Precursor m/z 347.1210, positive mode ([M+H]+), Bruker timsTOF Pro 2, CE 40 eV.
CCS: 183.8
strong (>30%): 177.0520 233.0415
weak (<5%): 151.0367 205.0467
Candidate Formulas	C18H16F2N2O3 (+2.4 ppm), C16H21F2O4P (-2.4 ppm), C10H15FN8O5 (-3.5 ppm), C9H24ClN6O2PS (+8.6 ppm); 87 CHNOPSFCl formulas within 10 ppm
Formula	C18H16F2N2O3
Fragments	233.0415 C13H7F2O2+; 205.0467 C12H7F2O+; 177.0520 C11H7F2+
Smiles	O=C1CCN(C(=O)c2ccc(Oc3ccc(F)cc3F)cc2)CCN1
